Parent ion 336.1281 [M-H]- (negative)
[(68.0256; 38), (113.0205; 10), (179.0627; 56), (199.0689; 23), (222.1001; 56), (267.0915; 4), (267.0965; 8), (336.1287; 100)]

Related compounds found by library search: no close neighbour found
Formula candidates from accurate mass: C16H21FN3O2P (-0.5 ppm), C15H17F2N5O2 (+1.0 ppm), C19H25Cl2N (-3.1 ppm), C8H22F3N7S2 (+7.0 ppm), C14H25Cl2N3O2 (+8.9 ppm); 51 CHNOPSFCl formulas within 10 ppm
Neutral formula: C15H17F2N5O2
Which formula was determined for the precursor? C15H16F2N5O2-
What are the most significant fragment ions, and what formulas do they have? 222.1001 C9H12N5O2-; 199.0689 C9H9F2N2O-; 179.0627 C9H8FN2O-; 113.0205 C6H3F2-; 68.0256 C2H2N3-
Connectivity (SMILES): O=C(CCCn1cncn1)NCCNC(=O)c1ccc(F)cc1F
Instrument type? Bruker timsTOF Pro 2
Energy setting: 20 eV
Collision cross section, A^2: 174.9
